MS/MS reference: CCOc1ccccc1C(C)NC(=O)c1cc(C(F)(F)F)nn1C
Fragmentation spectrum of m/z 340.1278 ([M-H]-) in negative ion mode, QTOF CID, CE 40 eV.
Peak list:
# Intense
68.997 79.031 149.033 [C5H4F3N2-]
# Moderate
64.007 129.026 [C5H3F2N2-]
# Faint
296.066 [C13H9F3N3O2-]
